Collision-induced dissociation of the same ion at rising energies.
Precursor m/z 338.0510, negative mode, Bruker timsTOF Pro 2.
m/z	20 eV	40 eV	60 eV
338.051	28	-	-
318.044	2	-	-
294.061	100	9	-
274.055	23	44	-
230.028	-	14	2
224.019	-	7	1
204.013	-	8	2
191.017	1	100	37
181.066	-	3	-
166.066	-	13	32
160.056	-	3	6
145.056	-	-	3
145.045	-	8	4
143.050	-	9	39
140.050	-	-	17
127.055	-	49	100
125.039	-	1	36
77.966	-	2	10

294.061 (C14H13FNO3S-) dominates at low energy and 127.055 (C10H7-) at high energy.
Ion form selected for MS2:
[M-H]-
Formula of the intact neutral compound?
C15H14FNO5S
Best-matching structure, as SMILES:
O=C(O)C1CN(S(=O)(=O)c2ccc3ccccc3c2F)CCO1
